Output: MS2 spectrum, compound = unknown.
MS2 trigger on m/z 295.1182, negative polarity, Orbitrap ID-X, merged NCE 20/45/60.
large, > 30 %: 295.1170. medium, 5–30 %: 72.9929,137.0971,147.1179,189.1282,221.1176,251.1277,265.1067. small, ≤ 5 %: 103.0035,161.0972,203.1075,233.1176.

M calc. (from [M-H]-): 295.1182 + 1.0073 = 296.1255 Da
The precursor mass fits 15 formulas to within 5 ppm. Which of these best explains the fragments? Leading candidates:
C15H20O6 -1.7 ppm, 100%
C9H21N4O5P +1.8 ppm, 100%
C8H17FN6O5 +3.5 ppm, 100%
Tie-break: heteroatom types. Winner C15H20O6 (-1.7 ppm, RDBE 6); runner-up C9H21N4O5P needs more element kinds.
Fragment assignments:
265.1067 C14H17O5-, loss of formaldehyde (CH2O)
251.1277 C14H19O4-, loss of carbon dioxide (CO2)
221.1176 C13H17O3-, loss of C2H2O3
203.1075 C13H15O2-, loss of C2H4O4
189.1282 C13H17O-, loss of C2H2O5
147.1179 C11H15-, loss of C4H4O6
137.0971 C9H13O-, loss of C6H6O5
103.0035 C3H3O4-, loss of C12H16O2
72.9929 C2HO3-, loss of C13H18O3
Annotated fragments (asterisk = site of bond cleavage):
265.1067 *C1(O)C(=O)OCC2C(C(=O)O)=CC3CC(C)(C)CC321
251.1277 *C1=CC2CC(C)(C)CC23C1COC(=O)C3(O)CO
221.1176 *C1=CC2CC(C)(C)CC23C1COC(=O)C3(*)O
103.0035 *OC(=O)C(*)(O)CO
All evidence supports C15H20O6 with the connectivity OC1(CO)C(=O)OCC2C(C(=O)O)=CC3CC(C)(C)CC321.
Chemical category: Lipids and lipid-like molecules > Prenol lipids > Terpene lactones
